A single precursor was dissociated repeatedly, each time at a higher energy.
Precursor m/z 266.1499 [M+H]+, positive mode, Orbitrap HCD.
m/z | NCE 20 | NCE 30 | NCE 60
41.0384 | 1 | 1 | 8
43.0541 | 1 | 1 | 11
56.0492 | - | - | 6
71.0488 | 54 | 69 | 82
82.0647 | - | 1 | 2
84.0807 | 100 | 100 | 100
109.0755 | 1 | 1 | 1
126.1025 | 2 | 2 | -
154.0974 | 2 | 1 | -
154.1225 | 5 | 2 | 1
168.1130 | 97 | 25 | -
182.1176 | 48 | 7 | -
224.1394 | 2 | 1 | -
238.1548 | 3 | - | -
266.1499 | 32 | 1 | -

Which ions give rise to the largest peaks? 182.1176 C10H16NO2+; 168.1130 C8H14N3O+; 84.0807 C5H10N+; 71.0488 C4H7O+; 43.0541 C3H7+. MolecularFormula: C13H19N3O3. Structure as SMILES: Cc1nc(C2CCCCN2C(=O)C2CCCO2)no1.
